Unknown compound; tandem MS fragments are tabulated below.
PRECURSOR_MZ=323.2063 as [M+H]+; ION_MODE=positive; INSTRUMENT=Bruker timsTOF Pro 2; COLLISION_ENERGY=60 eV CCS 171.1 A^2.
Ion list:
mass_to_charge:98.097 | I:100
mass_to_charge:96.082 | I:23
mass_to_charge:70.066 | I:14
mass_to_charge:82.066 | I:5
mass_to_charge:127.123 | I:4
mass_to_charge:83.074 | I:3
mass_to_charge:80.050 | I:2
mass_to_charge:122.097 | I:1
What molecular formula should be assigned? C14H25F3N4O. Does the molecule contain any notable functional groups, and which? tertiary amine; urea; piperidine; pyrrolidine; trifluoromethyl. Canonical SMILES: C(=O)(NCC(F)(F)F)N(C)C1CCN(C2CCN(C)CC2)C1.
